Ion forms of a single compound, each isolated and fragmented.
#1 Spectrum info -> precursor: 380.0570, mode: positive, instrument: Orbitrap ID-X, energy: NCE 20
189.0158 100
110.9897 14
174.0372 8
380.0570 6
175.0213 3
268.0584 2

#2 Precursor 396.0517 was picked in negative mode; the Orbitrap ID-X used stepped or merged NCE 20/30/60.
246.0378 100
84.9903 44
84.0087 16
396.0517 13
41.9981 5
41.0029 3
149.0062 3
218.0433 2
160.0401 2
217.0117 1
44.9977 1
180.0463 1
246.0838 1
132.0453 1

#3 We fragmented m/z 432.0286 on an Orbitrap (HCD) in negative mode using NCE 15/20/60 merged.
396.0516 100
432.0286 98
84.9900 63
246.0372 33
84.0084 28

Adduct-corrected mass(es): 397.0603 from 380.0570 as [M+H-H2O]+, 397.0590 from 396.0517 as [M-H]-, 397.0592 from 432.0286 as [M+Cl]-.
1. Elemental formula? C18H14F3NO4S
2. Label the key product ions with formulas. from the [M-H]- precursor, 246.0378 C16H8NS-; 84.9903 CF3O-; 84.0087 C3H2NO2-; 41.9981 CNO-; 41.0029 C2HO-
3. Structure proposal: c1cc(C(O)CNC(=O)c2ccc(OC(F)(F)F)cc2)oc1-c1cccs1
